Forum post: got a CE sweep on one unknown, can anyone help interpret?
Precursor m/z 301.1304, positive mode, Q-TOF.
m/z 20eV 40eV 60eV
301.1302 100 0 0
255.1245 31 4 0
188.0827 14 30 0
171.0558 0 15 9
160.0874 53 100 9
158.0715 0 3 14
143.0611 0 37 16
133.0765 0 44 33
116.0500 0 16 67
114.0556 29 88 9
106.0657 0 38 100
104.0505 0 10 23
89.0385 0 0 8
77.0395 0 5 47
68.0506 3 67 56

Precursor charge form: [M+H]+. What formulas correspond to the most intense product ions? 255.1245 C14H15N4O+; 188.0827 C10H10N3O+; 171.0558 C10H7N2O+; 160.0874 C9H10N3+; 158.0715 C9H8N3+; 143.0611 C9H7N2+; 114.0556 C5H8NO2+; 77.0395 C6H5+. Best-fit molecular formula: C15H16N4O3. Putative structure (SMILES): O=C(O)C1CCC(C(=O)Nc2cnn(-c3ccccc3)c2)N1.
